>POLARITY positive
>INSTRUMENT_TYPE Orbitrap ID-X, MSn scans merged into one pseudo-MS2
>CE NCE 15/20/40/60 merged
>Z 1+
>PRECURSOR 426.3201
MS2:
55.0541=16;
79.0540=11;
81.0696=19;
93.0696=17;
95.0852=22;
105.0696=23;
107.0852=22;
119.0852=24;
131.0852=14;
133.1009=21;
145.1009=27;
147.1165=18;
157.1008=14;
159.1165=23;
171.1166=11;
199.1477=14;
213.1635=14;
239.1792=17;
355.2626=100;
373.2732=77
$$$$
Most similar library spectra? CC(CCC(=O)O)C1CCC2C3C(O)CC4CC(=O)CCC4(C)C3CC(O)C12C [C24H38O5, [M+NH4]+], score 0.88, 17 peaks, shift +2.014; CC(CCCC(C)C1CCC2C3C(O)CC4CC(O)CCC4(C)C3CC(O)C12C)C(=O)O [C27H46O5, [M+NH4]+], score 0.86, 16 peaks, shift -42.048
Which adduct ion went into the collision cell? [M+NH4]+
Neutral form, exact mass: 408.2876
Formula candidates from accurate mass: C17H37FN6O4 (+0.6 ppm), C18H41N4O4P (-0.7 ppm), C28H40S (+2.9 ppm), C24H40O5 (-3.2 ppm), C20H44N2O2S2 (+4.5 ppm); 14 CHNOPSFCl formulas within 5 ppm
What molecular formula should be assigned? C24H40O5
Formula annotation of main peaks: 373.2732 C24H37O3+, 355.2626 C24H35O2+, 145.1009 C11H13+, 119.0852 C9H11+, 105.0696 C8H9+
Chemical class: Lipids and lipid-like molecules > Steroids and steroid derivatives > Bile acids, alcohols and derivatives
Can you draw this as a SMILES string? CC(CCC(=O)O)C1CCC2C3C(O)CC4CC(O)CCC4(C)C3CC(O)C12C
Which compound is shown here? cholic acid
Which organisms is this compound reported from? Homo sapiens, Caenorhabditis elegans
